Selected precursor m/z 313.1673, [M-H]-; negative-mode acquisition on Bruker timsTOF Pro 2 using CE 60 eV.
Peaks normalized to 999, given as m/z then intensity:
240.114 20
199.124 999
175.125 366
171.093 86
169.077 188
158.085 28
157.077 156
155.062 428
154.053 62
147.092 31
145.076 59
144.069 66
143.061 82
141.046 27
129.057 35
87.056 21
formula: C17H22N4O2
groups: aniline nitrogen, benzene ring, pyrrolidine, pyrimidine
smiles: Cc1ccc(Nc2cc(=O)n(C)c(=O)n2C)cc1N1CCCC1
